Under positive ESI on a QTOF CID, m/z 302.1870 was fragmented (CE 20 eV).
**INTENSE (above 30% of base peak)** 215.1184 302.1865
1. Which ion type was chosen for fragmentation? [M+H]+
2. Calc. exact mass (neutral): 301.1790
3. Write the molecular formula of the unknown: C17H23N3O2
4. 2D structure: N1(CCC(=O)N(C)C)CCC(Oc2cccc(C#N)c2)CC1
5. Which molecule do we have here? 3-[4-(3-cyanophenoxy)piperidin-1-yl]-N,N-dimethylpropanamide
